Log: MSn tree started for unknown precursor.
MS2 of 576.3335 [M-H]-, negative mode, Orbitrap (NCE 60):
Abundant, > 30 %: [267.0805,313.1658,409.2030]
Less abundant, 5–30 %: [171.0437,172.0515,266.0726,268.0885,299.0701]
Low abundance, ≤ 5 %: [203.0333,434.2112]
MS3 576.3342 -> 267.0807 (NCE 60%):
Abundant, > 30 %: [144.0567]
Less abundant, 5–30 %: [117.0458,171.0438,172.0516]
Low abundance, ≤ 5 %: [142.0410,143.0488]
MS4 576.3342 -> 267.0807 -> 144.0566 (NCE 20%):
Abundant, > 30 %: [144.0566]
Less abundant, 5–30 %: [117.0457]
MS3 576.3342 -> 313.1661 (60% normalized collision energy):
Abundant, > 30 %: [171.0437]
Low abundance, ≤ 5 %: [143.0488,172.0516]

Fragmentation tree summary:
C33H43FN5O3- -(C16H22FNO)-> C17H21N4O2-
So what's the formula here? C33H44FN5O3. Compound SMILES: CC(C)NC(=O)C1CCC(n2c(NC(=O)c3ccc(F)cc3)nc3ccc(CN4CCC(C(C)(C)O)CC4)cc32)CC1. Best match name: Belizatinib.
